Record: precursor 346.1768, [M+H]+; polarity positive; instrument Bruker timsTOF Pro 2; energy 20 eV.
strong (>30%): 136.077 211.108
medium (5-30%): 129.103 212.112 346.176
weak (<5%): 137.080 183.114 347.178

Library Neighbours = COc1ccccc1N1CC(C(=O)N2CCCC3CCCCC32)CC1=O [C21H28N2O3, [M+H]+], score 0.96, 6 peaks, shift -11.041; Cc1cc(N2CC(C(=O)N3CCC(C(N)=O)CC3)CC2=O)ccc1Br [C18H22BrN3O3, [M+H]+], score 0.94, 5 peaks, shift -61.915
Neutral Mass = 345.1689
Formula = C18H23N3O4
Fragments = 211.108 C10H15N2O3+, 183.114 C9H15N2O2+, 136.077 C8H10NO+, 129.103 C6H13N2O+
Smiles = COc1ccc(N2CC(C(=O)N(C)C3CCN(C)C3=O)CC2=O)cc1
